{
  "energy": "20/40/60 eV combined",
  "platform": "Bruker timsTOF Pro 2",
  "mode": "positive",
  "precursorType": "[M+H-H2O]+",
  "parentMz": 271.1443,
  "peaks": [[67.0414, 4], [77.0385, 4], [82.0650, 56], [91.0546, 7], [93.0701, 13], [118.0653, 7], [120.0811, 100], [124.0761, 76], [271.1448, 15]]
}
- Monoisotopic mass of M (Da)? 288.1474
- Composition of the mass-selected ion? C16H19N2O2+
- What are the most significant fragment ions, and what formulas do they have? 124.0761 C7H10NO+; 120.0811 C8H10N+; 93.0701 C7H9+; 91.0546 C7H7+; 82.0650 C5H8N+
- Which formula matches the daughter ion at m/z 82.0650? C5H8N+
- Product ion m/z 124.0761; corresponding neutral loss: C9H9NO
- Characteristic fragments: 91.0546 = benzyl/tropylium, 77.0385 = phenyl
- Formula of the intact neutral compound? C16H20N2O3
- What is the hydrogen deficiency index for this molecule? 8
- Please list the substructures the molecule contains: amide; alcohol; benzene ring
- Exam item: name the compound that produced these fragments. 2-(3,5-dimethyl-1,2-oxazol-4-yl)-N-{[2-(hydroxymethyl)phenyl]methyl}propanamide
- Annotation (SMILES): Cc1noc(C)c1C(C)C(=O)NCc1ccccc1CO
